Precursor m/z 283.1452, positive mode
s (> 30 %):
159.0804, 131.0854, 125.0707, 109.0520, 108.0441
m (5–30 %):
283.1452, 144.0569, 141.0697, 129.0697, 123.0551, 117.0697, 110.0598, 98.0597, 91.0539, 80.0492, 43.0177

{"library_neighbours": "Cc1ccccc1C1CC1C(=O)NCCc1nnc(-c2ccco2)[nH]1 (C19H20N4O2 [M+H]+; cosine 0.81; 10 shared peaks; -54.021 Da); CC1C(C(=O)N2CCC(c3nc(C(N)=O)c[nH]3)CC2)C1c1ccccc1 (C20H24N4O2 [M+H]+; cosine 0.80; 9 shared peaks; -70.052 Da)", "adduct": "[M+H]+", "formula": "C17H18N2O2", "smiles": "C(NC(=O)C1CC1(C)c1ccccc1)c1cncc(O)c1", "instrument": "Orbitrap ID-X", "collision_energy": "45% (normalized)"}
